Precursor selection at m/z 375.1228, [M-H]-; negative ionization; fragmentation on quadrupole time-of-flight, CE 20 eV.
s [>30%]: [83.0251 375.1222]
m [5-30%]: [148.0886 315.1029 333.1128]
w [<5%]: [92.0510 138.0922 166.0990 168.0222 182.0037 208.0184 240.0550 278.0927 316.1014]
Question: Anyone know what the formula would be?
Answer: C18H21ClN4O3
Question: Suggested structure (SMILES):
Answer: Cc1nc(C2(NC(=O)CN3CCOc4ccc(Cl)cc43)CCCC2)no1
